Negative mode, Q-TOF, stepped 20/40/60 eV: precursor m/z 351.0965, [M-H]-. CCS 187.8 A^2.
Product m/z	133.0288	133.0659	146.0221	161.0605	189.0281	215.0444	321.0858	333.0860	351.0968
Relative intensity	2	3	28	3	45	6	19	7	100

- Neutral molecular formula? C17H15F3N2O3
- Suggested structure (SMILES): O=C(NC1(CO)COc2ccccc2C1)c1ccc(C(F)(F)F)nc1
